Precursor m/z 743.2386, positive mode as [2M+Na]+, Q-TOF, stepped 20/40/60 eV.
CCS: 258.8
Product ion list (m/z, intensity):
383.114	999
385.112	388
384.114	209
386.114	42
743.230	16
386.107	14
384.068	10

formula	C19H21ClN2O3
precursor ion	C38H42Cl2N4NaO6+
